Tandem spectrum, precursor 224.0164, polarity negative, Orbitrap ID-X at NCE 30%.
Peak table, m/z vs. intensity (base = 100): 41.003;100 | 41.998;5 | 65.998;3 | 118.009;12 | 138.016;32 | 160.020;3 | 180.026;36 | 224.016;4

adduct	[M-H]-
formula	C10H5F2NO3
rdbe	8
groups	carboxylic acid, benzene ring, aryl fluoride
smiles	c1(-c2cc(C(=O)O)on2)cc(F)ccc1F
